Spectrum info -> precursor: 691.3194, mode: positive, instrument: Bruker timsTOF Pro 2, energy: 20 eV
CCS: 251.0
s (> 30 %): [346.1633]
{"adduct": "[2M+H]+", "formula": "C17H22F3NO3"}
